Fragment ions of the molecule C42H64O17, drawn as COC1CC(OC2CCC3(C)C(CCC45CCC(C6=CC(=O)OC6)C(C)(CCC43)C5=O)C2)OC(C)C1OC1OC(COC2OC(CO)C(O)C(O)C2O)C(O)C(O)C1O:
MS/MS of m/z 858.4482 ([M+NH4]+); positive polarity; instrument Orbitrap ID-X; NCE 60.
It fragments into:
67.0540   42 C5H7+; 69.0333   49 C4H5O+; 71.0489   17 C4H7O+; 81.0332   15 C5H5O+; 85.0281   100 C4H5O2+; 85.0645   18 C5H9O+; 95.0489   52 C6H7O+; 97.0281   37 C5H5O2+; 105.0698   13 C8H9+; 113.0595   50 C6H9O2+; 125.0593   16 C7H9O2+; 127.0383   16 C6H7O3+
